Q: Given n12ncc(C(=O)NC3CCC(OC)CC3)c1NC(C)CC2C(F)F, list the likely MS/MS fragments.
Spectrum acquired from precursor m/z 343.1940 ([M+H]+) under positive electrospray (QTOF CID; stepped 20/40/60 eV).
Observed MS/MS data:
> 30 %: 343.196	136.051
5–30 %: 214.080
≤ 5 %: 188.101	265.167	81.070	135.067	233.140	130.123	94.040	110.072	153.078
